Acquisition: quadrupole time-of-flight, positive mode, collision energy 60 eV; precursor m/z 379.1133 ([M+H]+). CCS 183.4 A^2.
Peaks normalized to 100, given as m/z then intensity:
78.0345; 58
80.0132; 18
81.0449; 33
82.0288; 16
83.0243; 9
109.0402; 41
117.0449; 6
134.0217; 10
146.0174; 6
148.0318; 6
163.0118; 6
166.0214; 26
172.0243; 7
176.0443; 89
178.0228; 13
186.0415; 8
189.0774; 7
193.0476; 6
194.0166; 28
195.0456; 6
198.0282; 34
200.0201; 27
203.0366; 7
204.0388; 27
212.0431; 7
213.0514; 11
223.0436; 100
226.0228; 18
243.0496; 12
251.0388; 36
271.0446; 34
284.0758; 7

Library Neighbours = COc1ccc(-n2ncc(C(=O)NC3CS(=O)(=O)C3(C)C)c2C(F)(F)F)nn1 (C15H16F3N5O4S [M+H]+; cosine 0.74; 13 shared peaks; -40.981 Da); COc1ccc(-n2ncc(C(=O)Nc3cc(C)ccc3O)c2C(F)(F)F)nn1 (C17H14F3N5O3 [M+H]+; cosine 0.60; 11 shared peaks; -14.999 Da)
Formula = C16H13F3N6O2
Fragments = 271.0446 C10H6F3N4O2+, 251.0388 C10H5F2N4O2+, 109.0402 C5H5N2O+
Rdbe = 12
Smiles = COc1ccc(-n2ncc(C(=O)N(C)c3ccccn3)c2C(F)(F)F)nn1
